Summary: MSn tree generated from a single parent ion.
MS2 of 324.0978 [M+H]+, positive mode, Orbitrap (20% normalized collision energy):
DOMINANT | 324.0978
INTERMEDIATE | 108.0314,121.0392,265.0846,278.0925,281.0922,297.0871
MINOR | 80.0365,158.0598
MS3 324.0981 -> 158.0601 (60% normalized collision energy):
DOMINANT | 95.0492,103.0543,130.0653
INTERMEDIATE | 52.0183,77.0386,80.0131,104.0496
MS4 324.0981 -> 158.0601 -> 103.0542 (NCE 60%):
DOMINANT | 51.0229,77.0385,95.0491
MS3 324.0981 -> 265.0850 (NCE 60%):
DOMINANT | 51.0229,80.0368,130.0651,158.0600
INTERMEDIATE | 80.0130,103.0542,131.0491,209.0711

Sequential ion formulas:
C17H14N3O4+ -(C7H6N2O3)-> C10H8NO+ -(C2HNO)-> C8H7+
{"formula": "C17H13N3O4", "smiles": "n1cc(C(=O)Nc2ccc(OCC(=O)O)c3ccccc23)ccn1"}
